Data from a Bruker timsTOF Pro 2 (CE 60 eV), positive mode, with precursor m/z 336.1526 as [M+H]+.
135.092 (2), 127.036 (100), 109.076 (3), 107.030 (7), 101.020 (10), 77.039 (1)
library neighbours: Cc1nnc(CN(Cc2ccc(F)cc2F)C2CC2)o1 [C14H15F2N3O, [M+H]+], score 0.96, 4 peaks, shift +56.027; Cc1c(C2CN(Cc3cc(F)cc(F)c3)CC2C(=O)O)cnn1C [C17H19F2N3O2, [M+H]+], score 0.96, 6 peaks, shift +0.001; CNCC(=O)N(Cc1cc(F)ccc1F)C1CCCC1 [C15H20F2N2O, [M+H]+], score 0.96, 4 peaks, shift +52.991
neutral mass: 335.1445
formula: C17H19F2N3O2
fragments: 127.036 C7H5F2+; 107.030 C7H4F+
name: (3R,4S)-1-[(3,4-difluorophenyl)methyl]-4-(1,5-dimethyl-1H-pyrazol-4-yl)pyrrolidine-3-carboxylic acid
smiles: Cc1c(C2CN(Cc3ccc(F)c(F)c3)CC2C(=O)O)cnn1C
